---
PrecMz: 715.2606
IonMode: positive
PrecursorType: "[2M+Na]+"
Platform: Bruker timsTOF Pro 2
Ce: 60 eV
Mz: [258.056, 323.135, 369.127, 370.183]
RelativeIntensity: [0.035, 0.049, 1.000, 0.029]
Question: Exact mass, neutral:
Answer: 346.1351
Question: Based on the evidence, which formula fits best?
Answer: C18H22N2O3S
Question: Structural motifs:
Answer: amide, methoxy, aniline nitrogen, benzene ring, pyrrolidine, thiophene
Question: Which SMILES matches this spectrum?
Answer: COCc1ccsc1C(=O)NC1CCN(c2ccccc2OC)C1
